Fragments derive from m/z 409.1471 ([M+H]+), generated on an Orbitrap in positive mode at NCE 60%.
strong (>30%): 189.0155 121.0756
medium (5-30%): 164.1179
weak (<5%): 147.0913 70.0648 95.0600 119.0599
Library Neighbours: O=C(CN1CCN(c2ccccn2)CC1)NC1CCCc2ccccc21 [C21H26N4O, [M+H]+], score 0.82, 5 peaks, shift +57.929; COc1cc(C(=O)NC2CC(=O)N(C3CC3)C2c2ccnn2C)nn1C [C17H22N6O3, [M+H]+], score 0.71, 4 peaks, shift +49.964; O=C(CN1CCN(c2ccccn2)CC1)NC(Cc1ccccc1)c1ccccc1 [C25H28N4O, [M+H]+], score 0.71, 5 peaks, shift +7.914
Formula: C19H19F3N4O3
Smiles: O=C(NCC(=O)N1CCN(c2ccccn2)CC1)c1ccc(OC(F)(F)F)cc1
Name: N-{2-OXO-2-[4-(PYRIDIN-2-YL)PIPERAZIN-1-YL]ETHYL}-4-(TRIFLUOROMETHOXY)BENZAMIDE
